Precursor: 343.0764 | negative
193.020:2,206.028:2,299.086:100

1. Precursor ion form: [M-H]-
2. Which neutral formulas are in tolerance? C12H19F3N2O2S2 (-1.0 ppm), C17H16N2O4S (+1.7 ppm), C13H16N2O9 (-5.5 ppm), C13H22ClFO5S (-6.9 ppm), C23H11F3 (+7.0 ppm); 99 CHNOPSFCl formulas within 10 ppm
3. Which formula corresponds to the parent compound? C17H16N2O4S
4. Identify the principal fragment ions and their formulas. 299.086 C16H15N2O2S-
5. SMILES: CN(C(=O)c1ccc(C(=O)O)s1)C1CCN(c2ccccc2)C1=O
6. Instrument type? Bruker timsTOF Pro 2
7. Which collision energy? 20 eV
8. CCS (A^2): 196.1
